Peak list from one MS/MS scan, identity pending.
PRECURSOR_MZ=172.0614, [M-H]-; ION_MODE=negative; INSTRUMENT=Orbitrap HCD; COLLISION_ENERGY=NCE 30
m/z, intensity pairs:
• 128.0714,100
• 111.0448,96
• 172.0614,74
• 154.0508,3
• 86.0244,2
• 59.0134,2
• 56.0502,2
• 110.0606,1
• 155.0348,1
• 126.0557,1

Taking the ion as [M-H]-, the neutral mass is 172.0614 + 1.0073 = 173.0687 Da.
If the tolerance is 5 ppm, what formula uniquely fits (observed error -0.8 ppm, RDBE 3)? C7H11NO4
Proposed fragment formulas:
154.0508 C7H8NO3-, loss of water (H2O)
128.0714 C6H10NO2-, loss of carbon dioxide (CO2)
111.0448 C6H7O2-, loss of CH3NO2
What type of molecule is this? Carboxylic acids and derivatives / Amino acids, peptides, and analogues
Here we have trans-ACPD, C7H11NO4, whose SMILES is NC1(C(=O)O)CCC(C(=O)O)C1.
